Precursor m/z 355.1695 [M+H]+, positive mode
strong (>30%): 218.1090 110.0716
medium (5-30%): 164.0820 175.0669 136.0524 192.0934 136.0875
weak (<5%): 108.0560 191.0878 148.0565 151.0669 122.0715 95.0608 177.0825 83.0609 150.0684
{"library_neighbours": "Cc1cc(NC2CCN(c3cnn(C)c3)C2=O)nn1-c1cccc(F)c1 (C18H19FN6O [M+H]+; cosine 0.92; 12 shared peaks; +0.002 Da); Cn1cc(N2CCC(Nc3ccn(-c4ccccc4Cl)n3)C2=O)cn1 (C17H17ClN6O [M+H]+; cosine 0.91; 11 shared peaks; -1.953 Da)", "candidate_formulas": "C18H19FN6O (+5.0 ppm), C21H18N6 (+8.3 ppm), C20H20F2N4 (-9.5 ppm); 62 CHNOPSFCl formulas within 10 ppm", "formula": "C18H19FN6O", "fragments": "218.1090 C12H13FN3+, 175.0669 C10H8FN2+, 164.0820 C8H10N3O+, 136.0524 C6H6N3O+, 110.0716 C5H8N3+", "smiles": "Cc1cc(F)ccc1-n1ccc(NC2CCN(c3cnn(C)c3)C2=O)n1", "instrument": "Bruker timsTOF Pro 2", "collision_energy": "40 eV", "ccs": "186.6"}
